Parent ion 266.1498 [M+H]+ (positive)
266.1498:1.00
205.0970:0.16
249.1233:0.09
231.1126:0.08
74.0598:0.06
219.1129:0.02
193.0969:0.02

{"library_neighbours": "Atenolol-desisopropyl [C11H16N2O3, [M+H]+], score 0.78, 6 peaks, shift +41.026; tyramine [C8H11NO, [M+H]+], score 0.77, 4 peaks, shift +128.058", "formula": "C13H19N3O3", "fragments": "249.1233 C13H17N2O3+; 231.1126 C13H15N2O2+; 205.0970 C11H13N2O2+; 74.0598 C3H8NO+", "smiles": "NCC(O)CNc1ccc(N2CCOCC2=O)cc1", "instrument": "Orbitrap ID-X", "collision_energy": "NCE 15"}
